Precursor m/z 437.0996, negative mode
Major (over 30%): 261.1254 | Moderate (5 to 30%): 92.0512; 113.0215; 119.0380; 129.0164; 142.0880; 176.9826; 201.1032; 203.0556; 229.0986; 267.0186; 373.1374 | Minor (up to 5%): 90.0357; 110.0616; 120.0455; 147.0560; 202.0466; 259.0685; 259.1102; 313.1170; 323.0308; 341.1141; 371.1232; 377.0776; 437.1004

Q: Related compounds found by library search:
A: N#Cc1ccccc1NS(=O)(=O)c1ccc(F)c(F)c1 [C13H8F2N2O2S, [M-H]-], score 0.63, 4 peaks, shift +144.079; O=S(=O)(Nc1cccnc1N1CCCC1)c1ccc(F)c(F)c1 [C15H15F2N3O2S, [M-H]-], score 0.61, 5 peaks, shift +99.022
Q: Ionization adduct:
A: [M-H]-
Q: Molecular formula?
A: C20H20F2N2O5S
Q: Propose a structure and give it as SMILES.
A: COC(=O)C1CCN(C(=O)c2ccc(NS(=O)(=O)c3ccc(F)c(F)c3)cc2)CC1
Q: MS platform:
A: Bruker timsTOF Pro 2
Q: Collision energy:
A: 60 eV
Q: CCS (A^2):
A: 207.8
